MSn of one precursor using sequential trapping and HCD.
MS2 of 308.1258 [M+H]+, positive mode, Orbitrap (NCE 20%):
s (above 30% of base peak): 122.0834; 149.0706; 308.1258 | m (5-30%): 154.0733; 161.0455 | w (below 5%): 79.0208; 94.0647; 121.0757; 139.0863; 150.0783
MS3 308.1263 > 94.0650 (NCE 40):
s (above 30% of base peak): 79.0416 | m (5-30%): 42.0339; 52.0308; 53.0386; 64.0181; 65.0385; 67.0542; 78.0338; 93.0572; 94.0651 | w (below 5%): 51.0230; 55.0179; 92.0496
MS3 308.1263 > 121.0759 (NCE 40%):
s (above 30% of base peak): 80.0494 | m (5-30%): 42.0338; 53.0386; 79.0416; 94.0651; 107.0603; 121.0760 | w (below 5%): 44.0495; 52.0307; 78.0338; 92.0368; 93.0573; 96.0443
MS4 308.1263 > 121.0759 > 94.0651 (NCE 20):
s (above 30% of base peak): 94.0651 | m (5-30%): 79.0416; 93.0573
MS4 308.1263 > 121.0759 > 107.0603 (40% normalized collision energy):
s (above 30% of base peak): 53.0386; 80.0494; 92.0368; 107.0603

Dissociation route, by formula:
C15H14N7O+ -(C8H5N5O)-> C7H9N2+ -(CHN)-> C6H8N+
C15H14N7O+ -(C8H5N5O)-> C7H9N2+ -(CH2)-> C6H7N2+
- Which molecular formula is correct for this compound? C15H13N7O
- Canonical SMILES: n1ccn2c(-c3noc(-c4ccnc(N(C)C)c4)n3)cnc2c1
- Can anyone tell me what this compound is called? 4-(3-{imidazo[1,2-a]pyrazin-3-yl}-1,2,4-oxadiazol-5-yl)-N,N-dimethylpyridin-2-amine
